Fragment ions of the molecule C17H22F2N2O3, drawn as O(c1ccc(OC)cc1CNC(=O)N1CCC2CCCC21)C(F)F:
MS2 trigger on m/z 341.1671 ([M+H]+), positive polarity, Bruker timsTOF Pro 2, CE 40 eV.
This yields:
```
- 81.071 (11);
- 93.070 (15);
- 95.086 (100);
- 109.065 (11);
- 137.060 (32);
- 138.092 (54);
- 139.056 (12);
- 164.071 (37)
```
